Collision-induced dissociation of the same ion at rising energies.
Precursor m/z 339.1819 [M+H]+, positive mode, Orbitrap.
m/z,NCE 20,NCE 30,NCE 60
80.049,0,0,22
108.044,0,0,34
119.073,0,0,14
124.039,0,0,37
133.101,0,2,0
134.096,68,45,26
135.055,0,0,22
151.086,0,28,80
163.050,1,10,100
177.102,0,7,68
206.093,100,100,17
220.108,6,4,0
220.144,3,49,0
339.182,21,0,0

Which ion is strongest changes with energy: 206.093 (C10H12N3O2+) at the low end, 163.050 (C8H7N2O2+) at the high end.
Fragment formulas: 206.093 C10H12N3O2+, 177.102 C10H13N2O+, 163.050 C8H7N2O2+, 135.055 C7H7N2O+, 134.096 C9H12N+, 119.073 C8H9N+, 108.044 C6H6NO+, 80.049 C5H6N+. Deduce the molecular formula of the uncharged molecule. C19H22N4O2. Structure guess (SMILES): CNC(=O)c1ccc(C(=O)N2CCN(C)CC2c2ccccc2)cn1.
